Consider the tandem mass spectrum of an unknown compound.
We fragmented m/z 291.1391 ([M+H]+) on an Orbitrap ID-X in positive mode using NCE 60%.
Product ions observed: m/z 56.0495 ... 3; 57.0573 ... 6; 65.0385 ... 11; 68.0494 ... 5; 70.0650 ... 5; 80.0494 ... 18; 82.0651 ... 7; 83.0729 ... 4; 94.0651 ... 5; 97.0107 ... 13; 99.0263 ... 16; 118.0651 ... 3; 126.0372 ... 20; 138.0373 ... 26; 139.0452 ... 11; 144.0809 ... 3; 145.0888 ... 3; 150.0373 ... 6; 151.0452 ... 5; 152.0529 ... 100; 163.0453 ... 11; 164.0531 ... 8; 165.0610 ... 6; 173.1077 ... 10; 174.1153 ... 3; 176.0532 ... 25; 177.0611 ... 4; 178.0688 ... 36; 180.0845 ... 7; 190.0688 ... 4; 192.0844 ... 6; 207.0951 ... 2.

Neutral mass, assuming [M+H]+: 291.1391 - 1.0073 = 290.1318 Da.
At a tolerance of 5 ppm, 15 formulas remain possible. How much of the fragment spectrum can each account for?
C13H18N6S +1.6 ppm, 100%
C10H19FN6OS -2.4 ppm, 93%
C12H23ClN4S -4.7 ppm, 68%
Top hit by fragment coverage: C13H18N6S [+1.6 ppm, RDBE 8]
What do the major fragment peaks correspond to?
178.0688 C10H12NS+, loss of C3H7N5
176.0532 C10H10NS+, loss of C3H9N5
163.0453 C9H9NS+, loss of C4H10N5
152.0529 C8H10NS+, loss of C5H9N5
139.0452 C7H9NS+, loss of C6H10N5
138.0373 C7H8NS+, loss of C6H11N5
126.0372 C6H8NS+, loss of C7H11N5
80.0494 C5H6N+, loss of C8H13N5S
65.0385 C5H5+, loss of C8H14N6S
Likely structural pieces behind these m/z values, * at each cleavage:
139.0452 *C(*)c1nc2c(s1)CCC2
138.0373 *C(*)c1nc2c(s1)CCC2
126.0372 *c1nc2c(s1)CCC2
80.0494 *C1CCCN(*)C1
Assigned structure Cn1nnnc1N1CCCC(c2nc3c(s2)CCC3)C1; molecular formula C13H18N6S.
